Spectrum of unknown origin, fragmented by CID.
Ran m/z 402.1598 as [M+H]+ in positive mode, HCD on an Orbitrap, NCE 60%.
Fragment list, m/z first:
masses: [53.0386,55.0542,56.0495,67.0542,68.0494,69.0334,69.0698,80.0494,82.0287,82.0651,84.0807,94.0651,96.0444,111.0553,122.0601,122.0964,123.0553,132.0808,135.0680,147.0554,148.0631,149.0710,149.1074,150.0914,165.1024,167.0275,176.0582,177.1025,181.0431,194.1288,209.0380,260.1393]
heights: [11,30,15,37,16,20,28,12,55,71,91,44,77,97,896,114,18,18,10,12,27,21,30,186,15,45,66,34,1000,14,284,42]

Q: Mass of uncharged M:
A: 401.1522
Q: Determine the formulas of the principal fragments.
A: 209.0380 C9H9N2O2S+, 181.0431 C8H9N2OS+, 150.0914 C9H12NO+, 122.0964 C8H12N+, 122.0601 C7H8NO+
Q: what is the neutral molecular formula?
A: C19H23N5O3S
Q: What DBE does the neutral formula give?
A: 11
Q: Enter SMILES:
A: Cc1ccc(OCC2CCN(C(=O)CC3CSc4ncc(C)c(=O)n43)C2)nn1
